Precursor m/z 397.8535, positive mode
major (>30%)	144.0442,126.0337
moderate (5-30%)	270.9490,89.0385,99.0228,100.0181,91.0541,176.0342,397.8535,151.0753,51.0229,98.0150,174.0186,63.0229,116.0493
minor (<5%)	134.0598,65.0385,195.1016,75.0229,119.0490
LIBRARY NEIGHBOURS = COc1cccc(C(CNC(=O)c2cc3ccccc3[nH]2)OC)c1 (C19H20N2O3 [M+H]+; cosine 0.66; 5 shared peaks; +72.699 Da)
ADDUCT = [M+H]+
NEUTRAL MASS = 396.8461
FORMULA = C9H5I2NO
CLASS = Haloquinolines
SMILES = Oc1c(I)cc(I)c2cccnc12
NAME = iodoquinol
INSTRUMENT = Orbitrap ID-X, MSn scans merged into one pseudo-MS2
COLLISION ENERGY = stepped or merged NCE 20/40/45/60
